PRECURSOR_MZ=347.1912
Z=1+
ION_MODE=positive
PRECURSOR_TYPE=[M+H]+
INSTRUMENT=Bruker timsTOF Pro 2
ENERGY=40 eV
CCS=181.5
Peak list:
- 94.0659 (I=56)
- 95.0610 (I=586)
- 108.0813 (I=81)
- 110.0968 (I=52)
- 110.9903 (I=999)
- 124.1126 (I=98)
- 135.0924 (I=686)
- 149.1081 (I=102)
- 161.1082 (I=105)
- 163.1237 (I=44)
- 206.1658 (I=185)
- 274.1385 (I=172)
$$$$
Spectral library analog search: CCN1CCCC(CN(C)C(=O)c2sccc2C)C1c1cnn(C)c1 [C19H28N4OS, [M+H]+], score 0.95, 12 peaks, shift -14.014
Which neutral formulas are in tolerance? C18H32ClO2P (+3.1 ppm), C18H26N4OS (+3.4 ppm), C12H29Cl2FN6 (+7.1 ppm), C9H25F2N8O2P (+9.6 ppm); 38 CHNOPSFCl formulas within 10 ppm
Which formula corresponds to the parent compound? C18H26N4OS
Structure, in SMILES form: CCN1CCCC(CN(C)C(=O)c2cccs2)C1c1cnn(C)c1
